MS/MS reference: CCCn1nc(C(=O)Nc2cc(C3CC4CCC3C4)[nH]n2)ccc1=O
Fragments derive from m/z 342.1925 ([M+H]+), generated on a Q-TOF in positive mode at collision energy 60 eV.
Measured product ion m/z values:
strong (>30%): 95.0154 254.1293 282.1361 [C15H16N5O+]
medium (5-30%): 95.0865 [C7H11+] 123.0196 [C5H3N2O2+] 147.0436 160.0508 [C8H6N3O+] 165.0665 [C8H9N2O2+] 186.0670 212.1192 226.1343 324.1823 [C18H22N5O+]
CCS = 193.2
